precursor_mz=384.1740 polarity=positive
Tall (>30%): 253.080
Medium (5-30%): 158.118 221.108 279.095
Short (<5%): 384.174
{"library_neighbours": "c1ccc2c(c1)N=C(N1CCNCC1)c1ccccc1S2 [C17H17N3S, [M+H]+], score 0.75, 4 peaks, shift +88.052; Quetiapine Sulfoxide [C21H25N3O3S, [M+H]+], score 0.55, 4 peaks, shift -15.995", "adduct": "[M+H]+", "formula": "C21H25N3O2S", "fragments": "279.095 C17H15N2S+, 253.080 C15H13N2S+, 221.108 C15H13N2+, 158.118 C8H16NO2+", "groups": "alcohol; tertiary amine; benzene ring; piperazine", "smiles": "OCCOCCN1CCN(C2=Nc3ccccc3Sc3ccccc32)CC1", "name": "quetiapine", "instrument": "Orbitrap ID-X", "collision_energy": "NCE 30"}
